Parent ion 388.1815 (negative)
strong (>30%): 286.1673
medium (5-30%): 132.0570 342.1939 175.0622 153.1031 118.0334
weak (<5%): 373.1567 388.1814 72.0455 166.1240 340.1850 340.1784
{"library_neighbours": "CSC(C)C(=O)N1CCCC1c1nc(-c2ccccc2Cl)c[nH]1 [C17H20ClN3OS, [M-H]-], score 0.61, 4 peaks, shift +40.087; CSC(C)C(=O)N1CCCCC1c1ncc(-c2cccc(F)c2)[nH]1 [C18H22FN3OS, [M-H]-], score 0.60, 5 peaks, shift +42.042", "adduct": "[M-H]-", "candidate_formulas": "C19H27N5O2S (+0.6 ppm), C16H25F6N3O (-3.6 ppm), C18H29ClF5N (-5.4 ppm); 78 CHNOPSFCl formulas within 10 ppm", "formula": "C19H27N5O2S", "fragments": "373.1567 C18H23N5O2S-; 342.1939 C18H24N5O2-; 286.1673 C15H20N5O-; 175.0622 C8H7N4O-; 153.1031 C8H13N2O-; 132.0570 C7H6N3-; 118.0334 C4H8NOS-", "smiles": "CSC(C)C(=O)NC1(CNC(=O)c2cnc3c(c2)ncn3C)CCCCC1", "instrument": "Bruker timsTOF Pro 2", "collision_energy": "40 eV", "ccs": "202.1"}
